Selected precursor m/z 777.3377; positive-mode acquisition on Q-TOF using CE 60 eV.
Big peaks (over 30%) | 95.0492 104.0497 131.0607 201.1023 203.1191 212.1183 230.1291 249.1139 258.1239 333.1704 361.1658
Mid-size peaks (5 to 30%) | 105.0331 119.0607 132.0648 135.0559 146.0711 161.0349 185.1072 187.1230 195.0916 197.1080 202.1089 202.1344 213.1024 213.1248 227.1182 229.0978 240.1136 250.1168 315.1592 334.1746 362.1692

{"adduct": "[2M+H]+", "neutral_mass": "388.1648", "formula": "C21H20N6O2", "fragments": "201.1023 C12H13N2O+; 131.0607 C8H7N2+; 95.0492 C6H7O+", "groups": "amide; lactam; benzene ring", "smiles": "c1cccc(-c2nnn(CC(=O)N3c4ccccc4NC(=O)C34CCCC4)n2)c1", "name": "1'-[2-(5-phenyl-2H-1,2,3,4-tetrazol-2-yl)acetyl]-3',4'-dihydro-1'H-spiro[cyclopentane-1,2'-quinoxalin]-3'-one"}
